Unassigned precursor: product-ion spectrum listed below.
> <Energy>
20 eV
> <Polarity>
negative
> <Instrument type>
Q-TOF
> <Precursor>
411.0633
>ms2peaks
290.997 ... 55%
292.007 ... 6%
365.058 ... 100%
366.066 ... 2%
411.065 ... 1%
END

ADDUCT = [M+HCOO]-
FORMULA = C16H16Cl2N4O2
NAME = 3-{[(3,4-dichlorophenyl)methyl]({3-methyl-[1,2]oxazolo[5,4-d]pyrimidin-4-yl})amino}propan-1-ol
SMILES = Cc1noc2ncnc(N(CCCO)Cc3ccc(Cl)c(Cl)c3)c12
